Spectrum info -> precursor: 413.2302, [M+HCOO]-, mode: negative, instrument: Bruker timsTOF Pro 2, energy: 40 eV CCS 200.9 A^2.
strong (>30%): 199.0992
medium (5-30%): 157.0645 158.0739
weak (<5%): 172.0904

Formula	C20H28N6O
Smiles	CN1CCC(CCNC(=O)N2CCn3c(nnc3-c3ccccc3)C2)CC1
